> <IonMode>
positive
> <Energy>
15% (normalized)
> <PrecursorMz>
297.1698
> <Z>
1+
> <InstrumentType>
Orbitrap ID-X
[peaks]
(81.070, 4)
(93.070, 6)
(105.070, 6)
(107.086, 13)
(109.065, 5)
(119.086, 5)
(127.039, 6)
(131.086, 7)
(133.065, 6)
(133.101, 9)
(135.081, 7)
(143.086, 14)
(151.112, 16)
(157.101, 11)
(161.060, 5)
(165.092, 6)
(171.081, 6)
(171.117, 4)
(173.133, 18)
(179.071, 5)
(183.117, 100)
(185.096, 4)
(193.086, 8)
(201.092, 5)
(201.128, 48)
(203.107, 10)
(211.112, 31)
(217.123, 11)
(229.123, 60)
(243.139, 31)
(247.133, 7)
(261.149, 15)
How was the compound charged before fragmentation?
[M+H]+
Neutral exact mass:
296.1624
Formula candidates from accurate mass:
C12H20F4N4 (+0.4 ppm), C16H24O5 (+0.5 ppm), C10H17FN10 (+1.2 ppm), C14H26F2O2S (+1.2 ppm); 11 CHNOPSFCl formulas within 5 ppm
Formula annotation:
C16H24O5
Elemental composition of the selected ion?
C16H25O5+
Which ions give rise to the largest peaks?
261.149 C16H21O3+, 243.139 C16H19O2+, 229.123 C15H17O2+, 211.112 C15H15O+, 201.128 C14H17O+, 183.117 C14H15+, 173.133 C13H17+, 151.112 C10H15O+
What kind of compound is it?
Lipids and lipid-like molecules > Prenol lipids > Sesquiterpenoids
What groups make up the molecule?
ester, alcohol, methoxy
What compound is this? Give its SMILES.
C=CC1(C)CC(O)C(C(=C)C(=O)OC)C(O)C1C(=C)CO
Can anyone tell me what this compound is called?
METHYL 2-[4-ETHENYL-2,6-DIHYDROXY-3-(3-HYDROXYPROP-1-EN-2-YL)-4-METHYLCYCLOHEXYL]PROP-2-ENOATE
Name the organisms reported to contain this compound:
Centaurea aspera
